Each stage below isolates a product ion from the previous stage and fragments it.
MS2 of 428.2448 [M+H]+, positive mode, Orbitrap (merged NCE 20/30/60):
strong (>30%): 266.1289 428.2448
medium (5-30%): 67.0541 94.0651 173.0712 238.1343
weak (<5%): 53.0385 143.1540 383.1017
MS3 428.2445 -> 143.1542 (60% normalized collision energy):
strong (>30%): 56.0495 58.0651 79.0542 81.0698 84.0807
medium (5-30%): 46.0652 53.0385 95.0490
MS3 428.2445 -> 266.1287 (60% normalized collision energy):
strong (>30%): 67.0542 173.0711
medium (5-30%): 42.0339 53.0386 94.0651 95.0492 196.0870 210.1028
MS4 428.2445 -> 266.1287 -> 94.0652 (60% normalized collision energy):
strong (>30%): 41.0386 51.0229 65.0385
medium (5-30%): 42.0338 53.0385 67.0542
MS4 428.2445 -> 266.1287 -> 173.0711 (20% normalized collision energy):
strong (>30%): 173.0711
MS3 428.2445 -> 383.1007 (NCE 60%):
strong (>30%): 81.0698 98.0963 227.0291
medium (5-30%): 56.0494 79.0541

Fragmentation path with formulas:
C26H30N5O+ -(C10H14N2)-> C16H16N3O+ -(C10H8N2O)-> C6H8N+
C26H30N5O+ -(C10H14N2)-> C16H16N3O+ -(C6H7N)-> C10H9N2O+
Determine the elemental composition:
C26H29N5O
Predicted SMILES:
O=C(C1CCCN(c2ccc(-c3ccccc3)nn2)C1)N1CCN(c2ccccc2)CC1
